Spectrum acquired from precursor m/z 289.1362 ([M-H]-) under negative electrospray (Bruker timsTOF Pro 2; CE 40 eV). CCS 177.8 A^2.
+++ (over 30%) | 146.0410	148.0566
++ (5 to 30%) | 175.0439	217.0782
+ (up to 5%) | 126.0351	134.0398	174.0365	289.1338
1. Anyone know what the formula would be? C16H19FN2O2
2. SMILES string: COCC1CCC1NC(=O)Cc1c[nH]c2cc(F)ccc12
